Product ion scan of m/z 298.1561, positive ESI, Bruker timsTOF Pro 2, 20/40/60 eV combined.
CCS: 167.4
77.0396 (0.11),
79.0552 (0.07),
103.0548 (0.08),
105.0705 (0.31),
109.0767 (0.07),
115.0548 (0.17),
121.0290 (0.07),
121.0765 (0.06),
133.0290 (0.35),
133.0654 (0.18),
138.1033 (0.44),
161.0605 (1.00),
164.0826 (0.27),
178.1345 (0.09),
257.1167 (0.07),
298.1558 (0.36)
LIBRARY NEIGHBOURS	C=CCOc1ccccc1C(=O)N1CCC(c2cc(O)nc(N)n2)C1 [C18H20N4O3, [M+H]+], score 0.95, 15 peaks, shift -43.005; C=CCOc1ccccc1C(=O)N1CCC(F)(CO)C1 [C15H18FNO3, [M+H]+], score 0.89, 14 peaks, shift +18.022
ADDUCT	[M+H]+
FORMULA	C17H19N3O2
PRECURSOR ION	C17H20N3O2+
NAME	2-{1-[2-(prop-2-en-1-yloxy)benzoyl]pyrrolidin-3-yl}-1H-imidazole
SMILES	C=CCOc1ccccc1C(=O)N1CCC(c2ncc[nH]2)C1
